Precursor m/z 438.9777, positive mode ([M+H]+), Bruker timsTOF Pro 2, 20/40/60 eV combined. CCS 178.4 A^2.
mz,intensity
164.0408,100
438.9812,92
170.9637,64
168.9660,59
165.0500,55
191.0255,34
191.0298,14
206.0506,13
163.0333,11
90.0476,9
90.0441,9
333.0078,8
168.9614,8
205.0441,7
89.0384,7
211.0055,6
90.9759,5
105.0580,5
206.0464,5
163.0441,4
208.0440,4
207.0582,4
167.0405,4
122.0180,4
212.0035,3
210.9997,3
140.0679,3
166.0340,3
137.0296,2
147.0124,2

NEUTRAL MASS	437.9707
FORMULA	C17H15BrN2O3S2
FRAGMENTS	207.0582 C10H11N2OS+, 206.0506 C10H10N2OS+, 205.0441 C10H9N2OS+, 168.9660 C7H6Br+, 164.0408 C8H8N2S+, 163.0333 C8H7N2S+, 90.0476 C7H6+, 89.0384 C7H5+
SMILES	Cc1cccc2sc(NC(=O)CS(=O)(=O)Cc3cccc(Br)c3)nc12
NAME	2-[(3-bromophenyl)methanesulfonyl]-N-(4-methyl-1,3-benzothiazol-2-yl)acetamide
